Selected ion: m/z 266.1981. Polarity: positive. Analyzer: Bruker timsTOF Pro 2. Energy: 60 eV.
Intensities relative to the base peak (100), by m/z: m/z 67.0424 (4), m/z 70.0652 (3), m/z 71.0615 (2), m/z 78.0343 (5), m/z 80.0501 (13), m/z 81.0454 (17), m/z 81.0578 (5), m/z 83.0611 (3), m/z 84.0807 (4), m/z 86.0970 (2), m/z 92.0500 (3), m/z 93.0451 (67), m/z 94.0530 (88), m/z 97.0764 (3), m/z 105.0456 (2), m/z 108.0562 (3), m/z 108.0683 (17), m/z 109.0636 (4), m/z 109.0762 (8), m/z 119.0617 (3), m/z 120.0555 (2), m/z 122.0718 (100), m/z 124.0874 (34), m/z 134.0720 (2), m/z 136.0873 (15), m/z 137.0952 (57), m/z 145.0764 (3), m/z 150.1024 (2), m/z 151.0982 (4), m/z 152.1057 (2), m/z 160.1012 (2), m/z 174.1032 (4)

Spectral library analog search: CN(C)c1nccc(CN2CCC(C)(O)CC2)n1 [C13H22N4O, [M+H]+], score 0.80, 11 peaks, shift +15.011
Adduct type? [M+H]+
Formulas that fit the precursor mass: C13H23N5O (+2.1 ppm), C10H24FN5O2 (-2.2 ppm), C11H28N3O2P (-4.1 ppm), C12H28ClN3O (-4.8 ppm), C12H27NO5 (+7.2 ppm)
Provide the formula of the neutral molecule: C13H23N5O
Can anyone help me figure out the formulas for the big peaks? 124.0874 C6H10N3+; 122.0718 C6H8N3+; 108.0683 C6H8N2+; 94.0530 C5H6N2+; 93.0451 C5H5N2+
Deduced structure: CN(C)c1nccc(CNC(C(N)=O)C(C)(C)C)n1
